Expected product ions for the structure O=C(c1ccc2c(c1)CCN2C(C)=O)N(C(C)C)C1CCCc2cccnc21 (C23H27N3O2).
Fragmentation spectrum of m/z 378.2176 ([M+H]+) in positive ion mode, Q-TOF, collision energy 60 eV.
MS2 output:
above 30% of base peak at m/z 118.066 [C8H8N+],146.061 [C9H8NO+].
5-30% at m/z 117.058 [C8H7N+],132.081 [C9H10N+].
below 5% at m/z 91.055 [C7H7+],120.081 [C8H10N+],130.066 [C9H8N+],188.071 [C11H10NO2+].
